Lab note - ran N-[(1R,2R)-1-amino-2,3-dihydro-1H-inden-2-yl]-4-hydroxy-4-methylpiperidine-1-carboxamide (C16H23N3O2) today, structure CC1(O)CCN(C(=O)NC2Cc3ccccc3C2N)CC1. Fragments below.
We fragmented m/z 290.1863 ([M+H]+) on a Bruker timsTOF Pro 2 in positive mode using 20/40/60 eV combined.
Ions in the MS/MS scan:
74.0239[0.022]; 81.0702[0.029] = C6H9+; 82.0661[0.035] = C5H8N+; 98.0969[0.235] = C6H12N+; 124.0760[0.024] = C7H10NO+; 132.0814[0.095] = C9H10N+; 142.0870[0.601] = C7H12NO2+; 255.1503[0.103] = C16H19N2O+; 273.1604[1.000] = C16H21N2O2+; 290.1871[0.051] = C16H24N3O2+
